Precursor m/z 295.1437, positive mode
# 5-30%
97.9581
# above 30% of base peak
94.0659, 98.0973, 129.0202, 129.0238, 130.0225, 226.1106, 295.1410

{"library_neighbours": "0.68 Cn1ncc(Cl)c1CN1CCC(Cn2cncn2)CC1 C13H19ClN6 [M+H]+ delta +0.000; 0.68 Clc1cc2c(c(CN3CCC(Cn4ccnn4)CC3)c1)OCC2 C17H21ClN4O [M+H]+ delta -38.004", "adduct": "[M+H]+", "formula": "C13H19ClN6", "precursor_ion": "C13H20ClN6+", "smiles": "c1cn(CC2CCN(Cc3c(Cl)cnn3C)CC2)nn1", "name": "1-[(4-chloro-1-methyl-1H-pyrazol-5-yl)methyl]-4-[(1H-1,2,3-triazol-1-yl)methyl]piperidine", "instrument": "Bruker timsTOF Pro 2", "collision_energy": "stepped 20/40/60 eV", "ccs": "158.5"}
